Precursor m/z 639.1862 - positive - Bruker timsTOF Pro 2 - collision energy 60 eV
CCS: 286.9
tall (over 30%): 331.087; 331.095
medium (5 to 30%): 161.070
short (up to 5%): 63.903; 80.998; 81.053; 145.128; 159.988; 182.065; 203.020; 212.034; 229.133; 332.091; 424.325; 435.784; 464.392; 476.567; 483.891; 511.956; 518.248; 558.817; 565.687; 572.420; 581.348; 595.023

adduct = [2M+Na]+
formula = C18H16N2OS
groups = amide, benzene ring, pyrrolidine, thiazole
smiles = O=C(c1cccc2scnc12)N1CCC(c2ccccc2)C1
